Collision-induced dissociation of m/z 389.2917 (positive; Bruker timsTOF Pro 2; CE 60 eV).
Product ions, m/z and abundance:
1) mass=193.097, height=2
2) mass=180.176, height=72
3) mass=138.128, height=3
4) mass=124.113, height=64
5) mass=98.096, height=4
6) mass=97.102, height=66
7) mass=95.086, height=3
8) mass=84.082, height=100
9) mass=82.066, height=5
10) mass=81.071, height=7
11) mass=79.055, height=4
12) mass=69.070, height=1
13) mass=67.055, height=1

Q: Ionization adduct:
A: [M+H]+
Q: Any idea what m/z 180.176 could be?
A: C12H22N+
Q: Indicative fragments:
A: 84.082 = tetrahydropyridinium (piperidine type)
Q: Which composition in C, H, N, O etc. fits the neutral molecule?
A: C22H36N4O2
Q: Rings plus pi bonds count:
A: 7
Q: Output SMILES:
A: N1(C2CCCC(C)C2)CCC(NCC2CCC(c3nc(C4CC4)no3)O2)CC1
